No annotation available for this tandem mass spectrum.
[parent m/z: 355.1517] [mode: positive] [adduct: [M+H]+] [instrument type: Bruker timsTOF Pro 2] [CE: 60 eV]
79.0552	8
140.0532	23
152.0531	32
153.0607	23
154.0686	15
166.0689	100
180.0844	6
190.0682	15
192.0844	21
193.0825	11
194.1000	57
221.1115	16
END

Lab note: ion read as [M+H]+, so M = 355.1517 - 1.0073 = 354.1444 Da.
74 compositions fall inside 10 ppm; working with C17H26N2O2S2 (+2.4 ppm; RDBE 6).
Main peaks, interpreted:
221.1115 C12H17N2S+, loss of C5H10O2S
194.1000 C11H16NS+, loss of C6H11NO2S
192.0844 C11H14NS+, loss of C6H13NO2S
190.0682 C11H12NS+, loss of C6H15NO2S
166.0689 C9H12NS+, loss of C8H15NO2S
154.0686 C8H12NS+, loss of C9H15NO2S
153.0607 C8H11NS+, loss of C9H16NO2S
152.0531 C8H10NS+, loss of C9H17NO2S
140.0532 C7H10NS+, loss of C10H17NO2S
Interpreted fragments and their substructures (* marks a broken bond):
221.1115 *N1CCCC(c2nc3c(s2)CCCC3)C1
154.0686 *C(*)c1nc2c(s1)CCCC2
153.0607 *C(*)c1nc2c(s1)CCCC2
152.0531 *C(*)c1nc2c(s1)CCCC2
Confirmed: O=S(=O)(CC1CCC1)N1CCCC(c2nc3c(s2)CCCC3)C1 (C17H26N2O2S2).
Configuration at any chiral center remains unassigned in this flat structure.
